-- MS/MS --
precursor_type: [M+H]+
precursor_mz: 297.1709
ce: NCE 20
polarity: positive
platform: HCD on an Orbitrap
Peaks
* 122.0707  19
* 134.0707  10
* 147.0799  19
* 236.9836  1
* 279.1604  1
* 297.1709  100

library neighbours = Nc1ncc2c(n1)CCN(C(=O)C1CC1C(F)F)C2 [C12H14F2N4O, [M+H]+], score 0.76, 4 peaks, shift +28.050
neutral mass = 296.1637
candidate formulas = C17H20N4O (-0.3 ppm), C13H25FO6 (+0.4 ppm), C9H22ClFN8 (-1.3 ppm), C17H28S2 (+1.3 ppm), C9H24N6O3S (+1.9 ppm); 11 CHNOPSFCl formulas within 5 ppm
formula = C17H20N4O
fragments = 147.0799 C10H11O+; 134.0707 C7H8N3+; 122.0707 C6H8N3+
name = 6-[4-(propan-2-yl)benzoyl]-5H,6H,7H,8H-pyrido[4,3-d]pyrimidin-2-amine
smiles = CC(C)c1ccc(C(=O)N2CCc3nc(N)ncc3C2)cc1
